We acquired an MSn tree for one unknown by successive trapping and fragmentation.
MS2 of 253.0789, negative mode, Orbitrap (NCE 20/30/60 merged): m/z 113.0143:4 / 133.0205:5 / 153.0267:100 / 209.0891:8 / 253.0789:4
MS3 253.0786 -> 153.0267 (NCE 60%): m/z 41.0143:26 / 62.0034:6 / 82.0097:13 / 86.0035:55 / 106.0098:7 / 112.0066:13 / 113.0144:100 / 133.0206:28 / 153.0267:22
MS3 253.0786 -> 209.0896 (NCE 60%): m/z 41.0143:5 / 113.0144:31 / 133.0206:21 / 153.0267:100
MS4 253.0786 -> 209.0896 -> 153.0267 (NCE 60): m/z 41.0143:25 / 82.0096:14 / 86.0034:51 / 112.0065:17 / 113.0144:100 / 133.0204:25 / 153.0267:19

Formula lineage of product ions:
C12H11F2N2O2- -(C5H8O2)-> C7H3F2N2-
C12H11F2N2O2- -(CO2)-> C11H11F2N2- -(C4H8)-> C7H3F2N2-
ADDUCT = [M-H]-
FORMULA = C12H12F2N2O2
SMILES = CC(C)C(C(=O)O)n1cnc2cc(F)c(F)cc21
